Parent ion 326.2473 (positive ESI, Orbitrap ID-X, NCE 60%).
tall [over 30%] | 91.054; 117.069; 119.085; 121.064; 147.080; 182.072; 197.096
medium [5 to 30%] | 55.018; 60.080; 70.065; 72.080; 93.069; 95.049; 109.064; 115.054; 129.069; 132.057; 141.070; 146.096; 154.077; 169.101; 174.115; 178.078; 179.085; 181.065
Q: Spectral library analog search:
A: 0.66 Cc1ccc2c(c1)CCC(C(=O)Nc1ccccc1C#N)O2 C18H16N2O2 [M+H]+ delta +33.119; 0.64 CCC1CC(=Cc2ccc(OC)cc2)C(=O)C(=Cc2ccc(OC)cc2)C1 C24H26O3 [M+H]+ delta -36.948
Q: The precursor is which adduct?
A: [M+H]+
Q: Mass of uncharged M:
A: 325.2406
Q: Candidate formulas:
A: C22H31NO (-1.7 ppm), C14H33ClFN5 (-2.5 ppm), C15H28FN7 (+3.1 ppm); 5 CHNOPSFCl formulas within 5 ppm
Q: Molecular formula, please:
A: C22H31NO
Q: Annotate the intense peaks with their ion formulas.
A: 197.096 C14H13O+; 147.080 C10H11O+; 121.064 C8H9O+; 119.085 C9H11+; 91.054 C7H7+
Q: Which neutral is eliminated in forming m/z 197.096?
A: C8H19N
Q: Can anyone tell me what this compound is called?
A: tolterodine
Q: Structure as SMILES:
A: Cc1ccc(O)c(C(CCN(C(C)C)C(C)C)c2ccccc2)c1
